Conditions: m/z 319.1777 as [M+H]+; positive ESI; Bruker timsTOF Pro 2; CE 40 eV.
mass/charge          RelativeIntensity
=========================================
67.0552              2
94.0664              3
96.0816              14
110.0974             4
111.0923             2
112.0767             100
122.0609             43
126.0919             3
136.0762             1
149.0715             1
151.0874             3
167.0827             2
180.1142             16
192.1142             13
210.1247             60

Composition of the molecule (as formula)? C16H22N4O3
Structure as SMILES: Cc1noc(CC2(O)CCCN(Cc3ncc(C4CC4)o3)C2)n1
